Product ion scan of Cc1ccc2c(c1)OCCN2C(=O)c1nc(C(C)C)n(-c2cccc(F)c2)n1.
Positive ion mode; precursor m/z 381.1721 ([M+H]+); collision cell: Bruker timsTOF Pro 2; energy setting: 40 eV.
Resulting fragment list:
95.030 3 C6H4F+
107.030 8
108.026 2
135.036 16
148.076 3 C9H10NO+
149.084 6
163.031 8
176.071 2 C10H10NO2+
232.089 100 C12H11FN3O+
250.099 8
Ion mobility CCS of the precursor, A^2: 196.3
